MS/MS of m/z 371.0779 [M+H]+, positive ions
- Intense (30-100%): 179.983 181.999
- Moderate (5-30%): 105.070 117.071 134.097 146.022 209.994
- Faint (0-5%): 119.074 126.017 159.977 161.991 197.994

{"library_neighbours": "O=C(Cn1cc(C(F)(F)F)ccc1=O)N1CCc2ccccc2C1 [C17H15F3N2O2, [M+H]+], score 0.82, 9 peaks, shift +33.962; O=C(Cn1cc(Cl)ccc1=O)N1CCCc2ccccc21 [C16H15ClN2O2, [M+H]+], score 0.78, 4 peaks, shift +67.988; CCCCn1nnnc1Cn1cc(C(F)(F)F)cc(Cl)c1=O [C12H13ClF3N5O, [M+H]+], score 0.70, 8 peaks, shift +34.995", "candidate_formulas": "C16H17F2N2O2PS (-2.8 ppm), C17H14ClF3N2O2 (+2.8 ppm), C12H21Cl2N4O3P (-6.0 ppm); 165 CHNOPSFCl formulas within 10 ppm", "formula": "C17H14ClF3N2O2", "precursor_ion": "C17H15ClF3N2O2+", "fragments": "209.994 C7H4ClF3NO+, 181.999 C6H4ClF3N+, 179.983 C6H2ClF3N+, 146.022 C6H3F3N+, 134.097 C9H12N+", "smiles": "O=C(Cn1cc(C(F)(F)F)cc(Cl)c1=O)N1CCc2ccccc2C1", "instrument": "Bruker timsTOF Pro 2", "collision_energy": "60 eV", "ccs": "180.1"}
